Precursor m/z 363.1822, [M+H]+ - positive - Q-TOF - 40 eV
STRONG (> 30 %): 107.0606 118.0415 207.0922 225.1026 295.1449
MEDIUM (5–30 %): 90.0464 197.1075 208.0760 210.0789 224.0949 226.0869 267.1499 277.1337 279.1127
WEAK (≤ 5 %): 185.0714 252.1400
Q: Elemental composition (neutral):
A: C21H22N4O2
Q: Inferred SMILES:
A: CC(C)C(=O)Nc1ccc(NC(=O)c2ccc(Cn3cccn3)cc2)cc1
